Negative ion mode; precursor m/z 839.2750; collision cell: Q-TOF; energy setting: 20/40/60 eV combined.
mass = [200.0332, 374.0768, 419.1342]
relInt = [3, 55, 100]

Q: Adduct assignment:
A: [2M-H]-
Q: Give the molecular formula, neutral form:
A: C20H19F3N4O3
Q: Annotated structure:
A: CN(C)C(=O)Nc1cccc(CNC(=O)c2cc3c(OC(F)(F)F)cccc3[nH]2)c1
